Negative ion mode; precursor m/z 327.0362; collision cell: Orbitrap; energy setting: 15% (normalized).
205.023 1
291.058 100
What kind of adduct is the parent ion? [M+Cl]-. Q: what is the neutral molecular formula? C11H11F3N2O4. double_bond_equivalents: 6. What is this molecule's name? Hydroxyflutamide. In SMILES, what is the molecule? CC(C)(O)C(=O)Nc1ccc([N+](=O)[O-])c(C(F)(F)F)c1.
